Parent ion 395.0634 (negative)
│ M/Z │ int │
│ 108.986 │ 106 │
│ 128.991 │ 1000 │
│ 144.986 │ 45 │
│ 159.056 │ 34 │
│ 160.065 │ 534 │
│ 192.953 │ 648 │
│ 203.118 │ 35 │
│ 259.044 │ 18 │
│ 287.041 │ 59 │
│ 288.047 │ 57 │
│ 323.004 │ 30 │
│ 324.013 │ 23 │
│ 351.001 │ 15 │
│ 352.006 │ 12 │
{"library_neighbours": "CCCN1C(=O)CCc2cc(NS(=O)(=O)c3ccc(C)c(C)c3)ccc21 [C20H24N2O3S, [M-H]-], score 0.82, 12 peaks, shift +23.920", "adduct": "[M-H]-", "neutral_mass": "396.0711", "candidate_formulas": "C18H18ClFN2O3S (-1.0 ppm), C13H18ClF5N2O2S (+2.3 ppm), C15H19ClF2N2O4S (-3.9 ppm), C15H22ClO8P (-8.6 ppm), C14H22FN2O4PS2 (-9.1 ppm); 218 CHNOPSFCl formulas within 10 ppm", "formula": "C18H18ClFN2O3S", "precursor_ion": "C18H17ClFN2O3S-", "fragments": "287.041 C15H12ClN2S-; 203.118 C12H15N2O-; 192.953 C6H3ClFO2S-; 160.065 C9H8N2O-; 159.056 C9H7N2O-; 128.991 C6H3ClF-", "smiles": "CCCN1C(=O)CCc2cc(NS(=O)(=O)c3ccc(Cl)c(F)c3)ccc21", "instrument": "Bruker timsTOF Pro 2", "collision_energy": "60 eV", "ccs": "192.0"}
